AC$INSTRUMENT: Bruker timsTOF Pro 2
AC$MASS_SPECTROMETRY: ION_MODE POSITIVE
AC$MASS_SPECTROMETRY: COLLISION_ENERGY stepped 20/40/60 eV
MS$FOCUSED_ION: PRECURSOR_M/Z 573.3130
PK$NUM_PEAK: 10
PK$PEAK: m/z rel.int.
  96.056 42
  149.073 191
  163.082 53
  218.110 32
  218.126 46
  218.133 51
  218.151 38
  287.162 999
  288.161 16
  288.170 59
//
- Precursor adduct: [2M+H]+
- What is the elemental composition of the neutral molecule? C14H18N6O
- Molecular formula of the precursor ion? C28H37N12O2+
- Formula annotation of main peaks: 287.162 C14H19N6O+, 149.073 C8H9N2O+, 96.056 C4H6N3+
- Deduced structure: C1Cn2cnnc2C(C)N1C(=O)c1cc(C2CC2)nn1C
- Can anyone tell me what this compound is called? 3-cyclopropyl-1-methyl-5-{8-methyl-5H,6H,7H,8H-[1,2,4]triazolo[4,3-a]pyrazine-7-carbonyl}-1H-pyrazole
